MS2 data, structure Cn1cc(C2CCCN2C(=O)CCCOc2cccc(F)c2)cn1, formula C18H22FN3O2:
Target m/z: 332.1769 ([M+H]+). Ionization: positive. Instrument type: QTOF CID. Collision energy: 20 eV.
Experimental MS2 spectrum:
# mass	RA	Annotation
70.067	20	C4H8N+
135.092	45
152.119	24
181.067	13	C10H10FO2+
220.145	100
250.124	15	C14H17FNO2+
332.178	66	C18H23FN3O2+
